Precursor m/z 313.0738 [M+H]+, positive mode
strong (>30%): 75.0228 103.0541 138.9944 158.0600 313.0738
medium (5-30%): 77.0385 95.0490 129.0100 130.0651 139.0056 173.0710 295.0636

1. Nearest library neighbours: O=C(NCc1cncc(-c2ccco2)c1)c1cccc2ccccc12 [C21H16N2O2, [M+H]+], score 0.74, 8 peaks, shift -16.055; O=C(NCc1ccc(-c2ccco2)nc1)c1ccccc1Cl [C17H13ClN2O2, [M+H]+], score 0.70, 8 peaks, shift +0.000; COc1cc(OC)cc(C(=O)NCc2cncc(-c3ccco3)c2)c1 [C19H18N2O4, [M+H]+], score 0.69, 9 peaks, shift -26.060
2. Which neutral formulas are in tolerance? C17H13ClN2O2 (-0.1 ppm), C9H14ClF5N2O2 (+0.4 ppm), C16H13N2O3P (+0.5 ppm), C7H11ClF2N8O2 (+1.2 ppm); 34 CHNOPSFCl formulas within 5 ppm
3. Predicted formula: C17H13ClN2O2
4. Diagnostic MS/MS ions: 77.0385 = phenyl
5. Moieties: amide; benzene ring; pyridine; furan; aryl chloride
6. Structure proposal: O=C(NCc1cncc(-c2ccco2)c1)c1cccc(Cl)c1
7. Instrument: Orbitrap ID-X, MSn scans merged into one pseudo-MS2
8. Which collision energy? NCE 20/40/45/60 merged
